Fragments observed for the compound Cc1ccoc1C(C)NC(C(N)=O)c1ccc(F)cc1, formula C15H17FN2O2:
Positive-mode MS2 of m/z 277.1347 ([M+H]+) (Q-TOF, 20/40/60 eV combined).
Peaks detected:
m/z 77.039 intensité 14
m/z 79.055 intensité 11
m/z 103.055 intensité 9
m/z 105.070 intensité 100
m/z 128.050 intensité 6
m/z 277.134 intensité 4
CCS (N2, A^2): 168.4
